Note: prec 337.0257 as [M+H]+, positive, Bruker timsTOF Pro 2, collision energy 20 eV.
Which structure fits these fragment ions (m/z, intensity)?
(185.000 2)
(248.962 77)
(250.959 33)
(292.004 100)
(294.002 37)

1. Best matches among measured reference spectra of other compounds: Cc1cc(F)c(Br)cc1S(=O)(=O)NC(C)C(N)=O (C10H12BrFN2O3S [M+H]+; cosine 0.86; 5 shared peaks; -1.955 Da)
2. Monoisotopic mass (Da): 336.0183
3. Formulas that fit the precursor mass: C11H13ClN2O6S (+0.4 ppm), C13H12F3O3PS (-3.8 ppm), C10H13F4O4PS (-7.2 ppm), C17H5F5O2 (-7.6 ppm), C13H6F6N2S (+8.4 ppm); 125 CHNOPSFCl formulas within 10 ppm
4. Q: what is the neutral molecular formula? C11H13ClN2O6S
5. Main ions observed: 292.004 C10H11ClNO5S+; 248.962 C8H6ClO5S+
6. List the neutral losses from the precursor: CH3NO (formamide (or NH3 + CO)) to 292.004
7. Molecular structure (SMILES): CN(CC(N)=O)S(=O)(=O)c1ccc(OCC(=O)O)c(Cl)c1
